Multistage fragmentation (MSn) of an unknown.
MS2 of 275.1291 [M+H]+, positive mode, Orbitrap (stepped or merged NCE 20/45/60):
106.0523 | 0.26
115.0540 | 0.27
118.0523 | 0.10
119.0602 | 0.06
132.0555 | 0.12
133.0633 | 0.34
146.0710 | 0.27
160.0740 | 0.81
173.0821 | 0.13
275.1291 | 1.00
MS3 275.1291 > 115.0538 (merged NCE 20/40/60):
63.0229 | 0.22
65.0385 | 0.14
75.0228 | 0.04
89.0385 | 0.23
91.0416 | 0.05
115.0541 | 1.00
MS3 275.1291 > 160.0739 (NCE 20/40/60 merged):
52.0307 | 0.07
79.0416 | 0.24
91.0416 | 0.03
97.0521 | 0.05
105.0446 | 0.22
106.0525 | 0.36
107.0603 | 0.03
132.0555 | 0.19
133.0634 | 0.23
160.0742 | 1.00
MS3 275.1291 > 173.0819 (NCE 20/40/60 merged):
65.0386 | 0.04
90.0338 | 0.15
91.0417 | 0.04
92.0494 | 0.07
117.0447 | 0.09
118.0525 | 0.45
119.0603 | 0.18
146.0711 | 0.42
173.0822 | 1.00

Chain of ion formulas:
C17H15N4+ -(C8H8N4)-> C9H7+
C17H15N4+ -(C9H7)-> C8H8N4+
C17H15N4+ -(C8H6)-> C9H9N4+
So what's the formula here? C17H14N4
Proposed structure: C(#Cc1ccccc1)CNc1ccc(-n2cncn2)cc1
